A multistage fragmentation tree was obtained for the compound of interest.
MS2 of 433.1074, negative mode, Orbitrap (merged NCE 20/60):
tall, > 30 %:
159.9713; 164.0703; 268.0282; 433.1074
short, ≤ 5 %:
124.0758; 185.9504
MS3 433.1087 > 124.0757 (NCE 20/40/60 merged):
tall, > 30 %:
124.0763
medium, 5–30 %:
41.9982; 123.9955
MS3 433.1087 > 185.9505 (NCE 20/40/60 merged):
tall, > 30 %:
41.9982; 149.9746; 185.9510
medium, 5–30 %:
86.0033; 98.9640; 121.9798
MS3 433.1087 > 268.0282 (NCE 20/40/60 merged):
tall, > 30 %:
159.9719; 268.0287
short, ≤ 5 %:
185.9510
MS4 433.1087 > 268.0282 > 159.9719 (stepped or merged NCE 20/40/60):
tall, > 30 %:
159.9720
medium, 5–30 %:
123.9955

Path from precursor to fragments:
C22H23Cl2N2O3- -(C15H21NO2)-> C7H2Cl2NO-
{"adduct": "[M-H]-", "formula": "C22H24Cl2N2O3", "smiles": "O=C(Nc1ccc(Cl)c(Cl)c1)C1CCC(N2C(=O)C3C4CCC(C4)C3C2=O)CC1"}
